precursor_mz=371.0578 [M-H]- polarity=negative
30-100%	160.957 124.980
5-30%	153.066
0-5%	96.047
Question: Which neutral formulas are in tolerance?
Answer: C16H18Cl2N2O4 (+1.9 ppm), C18H8F4N4O (+4.4 ppm), C11H16F3N4O3PS (+4.8 ppm), C12H20Cl2FN4O2P (-9.2 ppm), C14H17ClF4N2OS (-9.5 ppm); 171 CHNOPSFCl formulas within 10 ppm
Question: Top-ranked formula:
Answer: C16H18Cl2N2O4
Question: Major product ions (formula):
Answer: 160.957 C6H3Cl2O-, 153.066 C7H9N2O2-, 124.980 C6H2ClO-
Question: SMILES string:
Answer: CC(Oc1ccc(Cl)cc1Cl)C(=O)NC1CC(=O)N(C(C)C)C1=O
Question: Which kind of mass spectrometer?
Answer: Bruker timsTOF Pro 2
Question: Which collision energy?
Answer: 60 eV
Question: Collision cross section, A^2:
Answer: 184.4
